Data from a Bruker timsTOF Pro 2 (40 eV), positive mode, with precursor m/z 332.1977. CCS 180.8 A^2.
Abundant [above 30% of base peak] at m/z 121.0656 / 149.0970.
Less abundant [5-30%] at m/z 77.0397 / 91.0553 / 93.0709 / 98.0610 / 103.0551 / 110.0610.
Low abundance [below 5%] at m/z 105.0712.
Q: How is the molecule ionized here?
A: [M+H]+
Q: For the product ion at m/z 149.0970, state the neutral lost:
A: C8H13N3O2
Q: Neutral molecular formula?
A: C18H25N3O3
Q: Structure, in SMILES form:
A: CCOc1cccc(C(C)NC(=O)N(C)Cc2c(C)noc2C)c1
